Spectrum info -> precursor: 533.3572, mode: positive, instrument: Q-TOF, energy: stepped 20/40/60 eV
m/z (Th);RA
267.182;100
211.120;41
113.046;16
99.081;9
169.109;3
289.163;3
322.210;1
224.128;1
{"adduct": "[2M+H]+", "formula": "C13H22N4O2", "precursor_ion": "C26H45N8O4+", "fragments": "267.182 C13H23N4O2+; 211.120 C9H15N4O2+; 113.046 C3H5N4O+", "smiles": "CC1(NC(=O)c2ncn(C(C)(C)C)n2)CCCOC1", "name": "1-tert-butyl-N-(3-methyloxan-3-yl)-1H-1,2,4-triazole-3-carboxamide"}
